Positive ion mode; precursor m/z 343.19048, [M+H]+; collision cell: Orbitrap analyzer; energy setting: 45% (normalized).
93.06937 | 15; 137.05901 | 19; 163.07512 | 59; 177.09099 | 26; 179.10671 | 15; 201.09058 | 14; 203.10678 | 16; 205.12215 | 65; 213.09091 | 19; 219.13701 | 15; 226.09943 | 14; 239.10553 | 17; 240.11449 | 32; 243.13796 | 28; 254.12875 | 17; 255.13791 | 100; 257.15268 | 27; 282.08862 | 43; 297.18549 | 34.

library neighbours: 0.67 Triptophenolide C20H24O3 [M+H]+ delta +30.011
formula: C21H26O4
neutral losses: CH2O2 (formic acid (or H2O + CO)) to 297.18549
class: Lipids and lipid-like molecules > Steroids and steroid derivatives
name: Neotriptophenolide
smiles: COc1c(C(C)C)cc(O)c2c1CCC1C3=C(CCC21C)C(=O)OC3
main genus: Tripterygium
